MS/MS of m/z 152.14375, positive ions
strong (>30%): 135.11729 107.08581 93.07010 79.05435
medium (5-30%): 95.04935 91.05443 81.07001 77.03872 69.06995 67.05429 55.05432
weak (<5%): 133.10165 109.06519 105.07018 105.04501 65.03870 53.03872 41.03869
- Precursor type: [M+H]+
- MolecularFormula: C10H17N
- Which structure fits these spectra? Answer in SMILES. NC12CC3CC(CC(C3)C1)C2
- Assigned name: amantadine
- MS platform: Orbitrap ID-X
- Energy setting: 60% (normalized)
